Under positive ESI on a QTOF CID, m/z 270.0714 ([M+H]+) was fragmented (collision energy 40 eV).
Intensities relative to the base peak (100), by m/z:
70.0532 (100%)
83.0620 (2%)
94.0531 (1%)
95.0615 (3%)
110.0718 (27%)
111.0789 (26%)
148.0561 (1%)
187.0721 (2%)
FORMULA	C11H12FN3O2S
SMILES	Cc1n[nH]c(C)c1NS(=O)(=O)c1cccc(F)c1
